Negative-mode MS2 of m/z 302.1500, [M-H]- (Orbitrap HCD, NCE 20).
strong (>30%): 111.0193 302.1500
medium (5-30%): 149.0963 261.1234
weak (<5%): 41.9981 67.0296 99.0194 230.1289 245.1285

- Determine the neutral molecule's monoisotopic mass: 303.1583
- Identify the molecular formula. C16H21N3O3
- Assigned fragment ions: 149.0963 C10H13O-; 111.0193 C4H3N2O2-
- Fingerprint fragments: 41.9981 = cyanate
- Resolved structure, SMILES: Cc1nonc1NC(=O)C(C)Oc1ccc(C(C)(C)C)cc1
- Molecule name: 2-(4-tert-butylphenoxy)-N-(4-methyl-1,2,5-oxadiazol-3-yl)propanamide
